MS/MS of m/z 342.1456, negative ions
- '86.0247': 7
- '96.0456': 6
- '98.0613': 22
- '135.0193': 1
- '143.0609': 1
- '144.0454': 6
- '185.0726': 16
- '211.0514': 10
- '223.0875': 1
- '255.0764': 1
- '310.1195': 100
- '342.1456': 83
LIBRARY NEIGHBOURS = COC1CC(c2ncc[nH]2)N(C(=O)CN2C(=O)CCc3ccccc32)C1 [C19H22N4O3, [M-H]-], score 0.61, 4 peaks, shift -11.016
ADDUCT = [M-H]-
CANDIDATE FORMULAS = C18H21N3O4 (-1.0 ppm), C13H24F3N3O2S (-3.7 ppm), C17H24F2NO2P (+4.7 ppm), C14H25N5OS2 (+8.2 ppm); 52 CHNOPSFCl formulas within 10 ppm
FORMULA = C18H21N3O4
FRAGMENTS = 310.1195 C17H16N3O3-; 211.0514 C12H7N2O2-; 185.0726 C11H9N2O-; 98.0613 C5H8NO-; 86.0247 C3H4NO2-
NEUTRAL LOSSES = CH4O (methanol) to 310.1195
SMILES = COCC1COCCN1C(=O)Nc1ccnc(Oc2ccccc2)c1
NAME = 3-(methoxymethyl)-N-(2-phenoxypyridin-4-yl)morpholine-4-carboxamide
INSTRUMENT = Bruker timsTOF Pro 2
COLLISION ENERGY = stepped 20/40/60 eV
CCS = 189.9
